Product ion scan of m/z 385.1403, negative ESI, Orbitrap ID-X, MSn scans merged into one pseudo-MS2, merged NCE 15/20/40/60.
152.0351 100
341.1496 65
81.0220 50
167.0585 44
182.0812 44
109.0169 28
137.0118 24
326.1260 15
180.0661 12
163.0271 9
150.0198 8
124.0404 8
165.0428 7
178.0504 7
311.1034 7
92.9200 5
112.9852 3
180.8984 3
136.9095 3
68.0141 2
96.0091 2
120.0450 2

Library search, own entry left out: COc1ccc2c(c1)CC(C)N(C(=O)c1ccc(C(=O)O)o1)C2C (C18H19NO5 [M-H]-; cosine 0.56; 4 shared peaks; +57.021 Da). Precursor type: [M-H]-. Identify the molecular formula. C20H22N2O6. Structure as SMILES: COc1cc(N2CC(CNC(=O)c3ccccc3)OC2=O)cc(OC)c1OC.
